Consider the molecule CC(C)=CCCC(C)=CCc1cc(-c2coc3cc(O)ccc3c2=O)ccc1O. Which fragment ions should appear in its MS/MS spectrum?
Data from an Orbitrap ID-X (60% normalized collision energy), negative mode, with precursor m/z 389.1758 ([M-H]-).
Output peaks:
265.0495 999
277.0495 392
303.1016 64
305.0807 56
291.0652 37
301.0858 36
319.0963 26
237.0551 24
